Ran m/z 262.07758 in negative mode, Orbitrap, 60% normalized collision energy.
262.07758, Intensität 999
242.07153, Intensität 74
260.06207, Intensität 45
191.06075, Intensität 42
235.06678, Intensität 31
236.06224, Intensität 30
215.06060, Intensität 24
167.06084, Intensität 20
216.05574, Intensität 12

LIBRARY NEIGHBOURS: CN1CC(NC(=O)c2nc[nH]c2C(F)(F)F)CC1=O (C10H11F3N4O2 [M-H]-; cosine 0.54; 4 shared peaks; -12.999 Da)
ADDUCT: [M-H]-
FORMULA: C16H10FN3
FRAGMENTS: 242.07153 C16H8N3-
NEUTRAL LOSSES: FH (hydrogen fluoride) to 242.07153
SMILES: c1(-c2ccc(F)nc2)ccc2c(c1)[nH]c1ccncc12
